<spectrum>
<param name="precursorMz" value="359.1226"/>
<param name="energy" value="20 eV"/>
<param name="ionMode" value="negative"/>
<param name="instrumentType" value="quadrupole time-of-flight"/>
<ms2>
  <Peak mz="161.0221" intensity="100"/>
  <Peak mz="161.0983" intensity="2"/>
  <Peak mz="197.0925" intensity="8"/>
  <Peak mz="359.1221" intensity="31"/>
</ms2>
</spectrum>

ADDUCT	[M-H]-
CANDIDATE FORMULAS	C16H19F3N2O4 (+0.5 ppm), C12H21FN8S2 (-4.4 ppm), C14H16F4N6O (-6.4 ppm), C11H20N8O4S (-8.2 ppm); 96 CHNOPSFCl formulas within 10 ppm
FORMULA	C16H19F3N2O4
GROUPS	carboxylic acid, amide, tertiary amine, benzene ring, pyrrolidine, trifluoromethyl
SMILES	O=C(CN1CCCC1C(=O)O)NCCOc1ccc(C(F)(F)F)cc1
